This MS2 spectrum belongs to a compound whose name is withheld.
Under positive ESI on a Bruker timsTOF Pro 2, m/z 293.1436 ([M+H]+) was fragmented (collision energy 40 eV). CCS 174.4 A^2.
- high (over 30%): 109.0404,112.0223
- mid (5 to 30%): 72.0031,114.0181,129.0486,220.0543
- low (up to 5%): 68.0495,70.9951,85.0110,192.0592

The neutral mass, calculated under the [M+H]+ assumption, is 293.1436 - 1.0073 = 292.1363 Da.
Of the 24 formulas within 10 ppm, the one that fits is C14H20N4OS (+1.9 ppm, RDBE 7).
Annotated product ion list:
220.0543 C10H10N3OS+, loss of C4H11N
129.0486 C5H9N2S+, loss of C9H12N2O
112.0223 C5H6NS+, loss of C9H15N3O
109.0404 C5H5N2O+, loss of C9H16N2S
Assign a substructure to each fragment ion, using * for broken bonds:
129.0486 *NCc1nc(C)cs1
112.0223 *Cc1nc(C)cs1
109.0404 *C(=O)c1cc(C)n(*)n1
Annotation: Cc1csc(CNC(=O)c2cc(C)n(C(C)(C)C)n2)n1, C14H20N4OS
